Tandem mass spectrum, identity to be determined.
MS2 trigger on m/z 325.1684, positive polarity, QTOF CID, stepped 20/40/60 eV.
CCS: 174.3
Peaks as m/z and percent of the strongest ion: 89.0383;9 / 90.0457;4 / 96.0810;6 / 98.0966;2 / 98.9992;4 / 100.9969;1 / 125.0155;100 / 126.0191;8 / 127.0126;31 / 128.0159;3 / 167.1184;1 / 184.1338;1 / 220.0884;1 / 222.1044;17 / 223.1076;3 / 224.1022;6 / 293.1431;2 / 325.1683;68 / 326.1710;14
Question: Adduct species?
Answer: [M+H]+
Question: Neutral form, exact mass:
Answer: 324.1605
Question: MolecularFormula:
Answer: C17H25ClN2O2
Question: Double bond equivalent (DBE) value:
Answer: 6
Question: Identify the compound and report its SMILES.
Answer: COCCC(=O)NCC1CCN(Cc2ccccc2Cl)CC1
Question: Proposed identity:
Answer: N-({1-[(2-chlorophenyl)methyl]piperidin-4-yl}methyl)-3-methoxypropanamide
